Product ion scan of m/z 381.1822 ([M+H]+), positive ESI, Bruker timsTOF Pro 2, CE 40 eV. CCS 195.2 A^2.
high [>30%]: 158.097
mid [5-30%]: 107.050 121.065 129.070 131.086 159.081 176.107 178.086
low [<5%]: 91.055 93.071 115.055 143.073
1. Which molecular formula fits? C22H24N2O4
2. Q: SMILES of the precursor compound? CNC(=O)COc1cccc(CC(=O)N2CCC3(C2)OCc2ccccc23)c1
